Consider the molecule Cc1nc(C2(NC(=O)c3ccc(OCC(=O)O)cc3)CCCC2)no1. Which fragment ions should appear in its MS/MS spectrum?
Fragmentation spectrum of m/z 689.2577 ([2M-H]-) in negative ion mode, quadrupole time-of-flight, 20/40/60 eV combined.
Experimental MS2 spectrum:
344.1259 (100, C17H18N3O5-), 286.1205 (72, C15H16N3O3-), 202.0878 (12, C12H12NO2-), 83.0256 (9, C3H3N2O-)
